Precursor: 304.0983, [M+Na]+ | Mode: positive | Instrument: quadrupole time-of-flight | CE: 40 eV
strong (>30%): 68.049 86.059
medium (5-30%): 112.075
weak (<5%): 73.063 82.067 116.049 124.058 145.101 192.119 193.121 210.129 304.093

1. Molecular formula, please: C14H19NO3S
2. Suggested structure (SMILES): Cc1ccc(S(=O)(=O)CCNC(=O)C2CC2)cc1C
